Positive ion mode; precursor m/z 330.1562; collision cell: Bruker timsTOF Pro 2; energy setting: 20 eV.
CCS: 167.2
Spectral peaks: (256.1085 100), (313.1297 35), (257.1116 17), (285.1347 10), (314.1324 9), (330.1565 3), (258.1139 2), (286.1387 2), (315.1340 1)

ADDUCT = [M+H]+
FORMULA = C16H19N5O3
SMILES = CCn1nc(C)cc1C(=O)Nc1cccc(C(=O)NCC(N)=O)c1
NAME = N-{3-[(carbamoylmethyl)carbamoyl]phenyl}-1-ethyl-3-methyl-1H-pyrazole-5-carboxamide
